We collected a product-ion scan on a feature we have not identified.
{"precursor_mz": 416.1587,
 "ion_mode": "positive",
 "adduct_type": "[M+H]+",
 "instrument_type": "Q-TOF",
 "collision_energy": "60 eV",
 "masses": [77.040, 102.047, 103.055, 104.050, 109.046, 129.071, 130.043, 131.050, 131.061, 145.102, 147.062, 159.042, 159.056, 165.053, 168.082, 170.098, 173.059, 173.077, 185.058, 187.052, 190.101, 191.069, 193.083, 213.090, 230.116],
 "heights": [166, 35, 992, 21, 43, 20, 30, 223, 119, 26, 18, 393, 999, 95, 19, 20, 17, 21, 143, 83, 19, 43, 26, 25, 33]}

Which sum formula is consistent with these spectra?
C22H20F3N3O2
Please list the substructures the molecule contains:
amide; benzene ring; piperidine; trifluoromethyl
Canonical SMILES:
O=C(Cc1n[nH]c(=O)c2ccccc12)N1CCCC(c2cccc(C(F)(F)F)c2)C1
Compound:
4-(2-oxo-2-{3-[3-(trifluoromethyl)phenyl]piperidin-1-yl}ethyl)-1,2-dihydrophthalazin-1-one
